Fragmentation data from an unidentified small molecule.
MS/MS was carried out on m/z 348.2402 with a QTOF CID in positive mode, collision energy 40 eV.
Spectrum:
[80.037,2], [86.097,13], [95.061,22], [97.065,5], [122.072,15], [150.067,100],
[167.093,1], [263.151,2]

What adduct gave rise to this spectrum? [M+H]+. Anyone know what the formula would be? C18H29N5O2. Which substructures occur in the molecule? amide; tertiary amine; aniline nitrogen; piperidine. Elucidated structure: CN(C)c1cnc(C(=O)NCC2(N3CCCCC3)CCOCC2)cn1.
